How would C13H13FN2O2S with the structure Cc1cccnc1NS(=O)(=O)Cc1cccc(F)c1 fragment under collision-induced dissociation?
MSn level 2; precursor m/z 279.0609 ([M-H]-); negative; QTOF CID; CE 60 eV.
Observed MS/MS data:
> m/z 105.0457 (100) [C6H5N2-]
> m/z 106.0537 (7) [C6H6N2-]
> m/z 107.0622 (6)
> m/z 95.0314 (4) [C6H4F-]
> m/z 91.0296 (4) [C5H3N2-]
Collision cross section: 160.3
